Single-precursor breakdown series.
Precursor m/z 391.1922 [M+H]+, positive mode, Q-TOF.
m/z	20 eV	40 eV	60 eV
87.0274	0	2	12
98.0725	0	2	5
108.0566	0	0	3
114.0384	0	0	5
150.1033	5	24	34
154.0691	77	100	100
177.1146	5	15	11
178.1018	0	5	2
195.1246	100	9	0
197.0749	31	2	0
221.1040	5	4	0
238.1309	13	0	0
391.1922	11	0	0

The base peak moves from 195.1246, C9H15N4O+, at the lowest energy to 154.0691, C8H12NS+, at the highest.
- Major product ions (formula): 238.1309 C10H16N5O2+, 197.0749 C9H13N2OS+, 195.1246 C9H15N4O+, 177.1146 C9H13N4+, 154.0691 C8H12NS+, 150.1033 C8H12N3+
- Neutral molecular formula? C18H26N6O2S
- 2D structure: Cc1nc(C(C)(C)NC(=O)NC2CCCN(c3ccn(C)n3)C2=O)sc1C
